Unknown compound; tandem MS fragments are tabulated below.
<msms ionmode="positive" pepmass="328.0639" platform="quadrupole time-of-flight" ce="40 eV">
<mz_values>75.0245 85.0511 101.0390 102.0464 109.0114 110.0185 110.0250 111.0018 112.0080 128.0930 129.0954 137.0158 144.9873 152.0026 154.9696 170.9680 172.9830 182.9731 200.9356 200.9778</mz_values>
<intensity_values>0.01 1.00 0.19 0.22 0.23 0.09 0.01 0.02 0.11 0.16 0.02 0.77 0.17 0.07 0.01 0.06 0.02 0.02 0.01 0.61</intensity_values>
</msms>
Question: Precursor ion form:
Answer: [M+H]+
Question: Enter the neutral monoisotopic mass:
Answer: 327.0557
Question: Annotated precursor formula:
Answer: C12H15ClN5O2S+
Question: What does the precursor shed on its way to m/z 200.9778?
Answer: C4H9N5
Question: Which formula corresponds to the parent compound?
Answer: C12H14ClN5O2S
Question: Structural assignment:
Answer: CN(Cc1nnn(C)n1)C1CS(=O)(=O)c2ccc(Cl)cc21
